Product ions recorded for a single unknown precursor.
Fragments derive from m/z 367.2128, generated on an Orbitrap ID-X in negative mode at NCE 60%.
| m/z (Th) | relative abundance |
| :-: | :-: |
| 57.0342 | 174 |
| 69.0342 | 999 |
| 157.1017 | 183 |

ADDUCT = [M-H]-
NEUTRAL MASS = 368.2199
PRECURSOR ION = C20H31O6-
FRAGMENTS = 157.1017 C12H13-; 69.0342 C4H5O-; 57.0342 C3H5O-
FORMULA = C20H32O6
RDBE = 5
CLASS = Diterpenoids
GROUPS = carboxylic acid, alcohol
SMILES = C=C1CCC2C(C)(CO)C(O)CCC2(C)C1CC=C(C(=O)O)C(O)CO
